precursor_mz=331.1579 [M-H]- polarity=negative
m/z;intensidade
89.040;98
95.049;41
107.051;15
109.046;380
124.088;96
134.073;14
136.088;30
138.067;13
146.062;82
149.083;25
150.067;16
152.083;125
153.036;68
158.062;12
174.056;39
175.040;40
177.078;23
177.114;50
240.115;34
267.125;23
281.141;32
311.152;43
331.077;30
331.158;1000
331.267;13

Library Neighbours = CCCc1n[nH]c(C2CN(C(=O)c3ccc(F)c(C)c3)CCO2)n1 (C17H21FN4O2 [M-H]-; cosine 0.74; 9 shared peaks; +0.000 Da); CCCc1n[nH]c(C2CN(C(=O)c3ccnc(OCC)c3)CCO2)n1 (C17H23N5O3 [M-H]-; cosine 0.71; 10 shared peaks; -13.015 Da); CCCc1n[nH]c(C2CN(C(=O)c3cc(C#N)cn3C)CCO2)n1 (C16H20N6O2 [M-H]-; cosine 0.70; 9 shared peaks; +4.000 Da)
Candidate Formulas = C17H21FN4O2 (+1.0 ppm), C11H27Cl2FN6 (-2.0 ppm), C14H22F2N4O3 (-2.5 ppm); 41 CHNOPSFCl formulas within 10 ppm
Formula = C17H21FN4O2
Smiles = CCCc1n[nH]c(C2CN(C(=O)c3cc(C)ccc3F)CCO2)n1
Instrument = Bruker timsTOF Pro 2
Collision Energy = 20/40/60 eV combined
Ccs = 177.5
